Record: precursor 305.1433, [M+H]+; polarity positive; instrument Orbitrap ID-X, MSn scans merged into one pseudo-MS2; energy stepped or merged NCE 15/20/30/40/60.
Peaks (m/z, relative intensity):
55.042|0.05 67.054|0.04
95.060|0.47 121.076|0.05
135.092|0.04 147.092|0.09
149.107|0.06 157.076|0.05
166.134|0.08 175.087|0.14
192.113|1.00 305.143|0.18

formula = C15H20N4OS
groups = urea, piperidine, thiophene, pyrazole
smiles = Cc1cscc1NC(=O)N1CCCC(c2ccn(C)n2)C1
